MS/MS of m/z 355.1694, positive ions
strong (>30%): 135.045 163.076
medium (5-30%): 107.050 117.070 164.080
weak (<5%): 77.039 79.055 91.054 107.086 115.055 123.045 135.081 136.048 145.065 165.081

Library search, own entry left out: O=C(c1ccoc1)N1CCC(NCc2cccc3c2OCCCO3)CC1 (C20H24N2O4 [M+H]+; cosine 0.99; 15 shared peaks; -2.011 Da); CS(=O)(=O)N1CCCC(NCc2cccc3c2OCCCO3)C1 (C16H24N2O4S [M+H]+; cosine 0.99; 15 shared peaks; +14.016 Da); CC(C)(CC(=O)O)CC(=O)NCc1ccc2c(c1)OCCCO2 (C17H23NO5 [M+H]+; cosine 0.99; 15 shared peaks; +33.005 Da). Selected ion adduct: [M+H]+. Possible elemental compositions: C17H32ClFS2 (+0.9 ppm), C17H26N2O4S (+2.2 ppm), C12H24ClF5N4 (+3.3 ppm), C16H29Cl2FN2O (-5.6 ppm), C10H18F4N10 (-8.7 ppm); 63 CHNOPSFCl formulas within 10 ppm. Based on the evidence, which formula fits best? C17H26N2O4S. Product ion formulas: 163.076 C10H11O2+; 135.045 C8H7O2+; 117.070 C9H9+; 107.050 C7H7O+. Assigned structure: CS(=O)(=O)NC1CCCCC1NCc1cccc2c1OCCCO2. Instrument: Bruker timsTOF Pro 2. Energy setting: 40 eV. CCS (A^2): 179.8.
